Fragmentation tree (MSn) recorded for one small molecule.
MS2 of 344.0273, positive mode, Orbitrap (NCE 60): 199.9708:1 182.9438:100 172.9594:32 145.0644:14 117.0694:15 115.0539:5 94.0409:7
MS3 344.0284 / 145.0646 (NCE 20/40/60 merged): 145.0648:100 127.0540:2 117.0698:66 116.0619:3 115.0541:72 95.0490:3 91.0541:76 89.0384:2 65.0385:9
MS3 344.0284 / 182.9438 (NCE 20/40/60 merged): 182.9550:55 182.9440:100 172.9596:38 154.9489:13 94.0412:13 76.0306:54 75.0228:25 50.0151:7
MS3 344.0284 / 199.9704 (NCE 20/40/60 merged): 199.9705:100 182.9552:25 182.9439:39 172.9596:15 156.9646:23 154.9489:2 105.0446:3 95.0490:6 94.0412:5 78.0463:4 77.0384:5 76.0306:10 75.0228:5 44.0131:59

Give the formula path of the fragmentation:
C17H15BrNO2+, minus C7H6BrNO gives C10H9O+
C17H15BrNO2+, minus C10H11NO gives C7H4BrO+
C17H15BrNO2+, minus C10H8O gives C7H7BrNO+
1. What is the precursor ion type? [M+H-H2O]+
2. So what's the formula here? C17H16BrNO3
3. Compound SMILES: O=C(NCC1(O)CCOc2ccccc21)c1cccc(Br)c1
